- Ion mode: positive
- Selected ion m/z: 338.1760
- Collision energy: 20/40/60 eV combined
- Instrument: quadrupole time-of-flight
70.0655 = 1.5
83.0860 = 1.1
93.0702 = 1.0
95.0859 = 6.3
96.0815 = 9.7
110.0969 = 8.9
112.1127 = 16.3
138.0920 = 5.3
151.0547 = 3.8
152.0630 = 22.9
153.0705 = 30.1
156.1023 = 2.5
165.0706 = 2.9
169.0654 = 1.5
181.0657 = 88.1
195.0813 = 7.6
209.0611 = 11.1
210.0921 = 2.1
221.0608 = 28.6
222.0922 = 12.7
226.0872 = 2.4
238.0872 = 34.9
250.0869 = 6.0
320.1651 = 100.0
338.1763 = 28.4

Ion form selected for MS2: [M+H]+. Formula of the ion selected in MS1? C21H24NO3+. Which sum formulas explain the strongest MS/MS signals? 320.1651 C21H22NO2+; 238.0872 C15H12NO2+; 181.0657 C13H9O+. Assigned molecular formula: C21H23NO3. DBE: 11. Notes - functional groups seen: amide, alcohol, benzene ring, piperidine, furan. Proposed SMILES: CCC1(O)CCN(C(=O)Cc2cc3c(ccc4ccccc43)o2)CC1.
